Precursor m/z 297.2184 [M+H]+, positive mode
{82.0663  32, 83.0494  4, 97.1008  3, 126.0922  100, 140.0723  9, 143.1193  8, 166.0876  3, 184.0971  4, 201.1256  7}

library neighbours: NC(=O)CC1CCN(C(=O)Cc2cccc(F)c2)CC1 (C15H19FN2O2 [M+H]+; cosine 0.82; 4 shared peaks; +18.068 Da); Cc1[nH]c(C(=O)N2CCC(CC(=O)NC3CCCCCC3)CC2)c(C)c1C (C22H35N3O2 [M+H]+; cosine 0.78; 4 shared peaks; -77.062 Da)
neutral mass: 296.2100
formula: C16H28N2O3
fragments: 143.1193 C7H15N2O+; 140.0723 C7H10NO2+; 126.0922 C7H12NO+; 83.0494 C5H7O+; 82.0663 C5H8N+
smiles: CC1CCCCC1OCC(=O)N1CCC(CC(N)=O)CC1
instrument: Bruker timsTOF Pro 2
collision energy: 40 eV
ccs: 175.2
